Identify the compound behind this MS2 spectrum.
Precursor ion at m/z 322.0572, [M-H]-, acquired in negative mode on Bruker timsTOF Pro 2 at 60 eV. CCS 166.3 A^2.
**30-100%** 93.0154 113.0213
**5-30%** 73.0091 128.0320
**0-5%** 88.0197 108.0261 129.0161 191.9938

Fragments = 113.0213 C6H3F2-
Formula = C12H15F2NO5S
Rdbe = 5
Smiles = CCOC(=O)C(C)(O)CNS(=O)(=O)c1cc(F)cc(F)c1
Name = ethyl 3-(3,5-difluorobenzenesulfonamido)-2-hydroxy-2-methylpropanoate
